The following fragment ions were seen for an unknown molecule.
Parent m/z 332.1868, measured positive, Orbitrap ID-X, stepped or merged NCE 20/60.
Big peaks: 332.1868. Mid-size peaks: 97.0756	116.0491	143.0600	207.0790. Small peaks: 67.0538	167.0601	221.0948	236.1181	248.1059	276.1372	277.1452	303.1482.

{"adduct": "[M+H]+", "neutral_mass": "331.1797", "formula": "C20H21N5", "rdbe": "13", "smiles": "CCCc1cc(-n2ccnc2CC)n2ncc(-c3ccccc3)c2n1"}
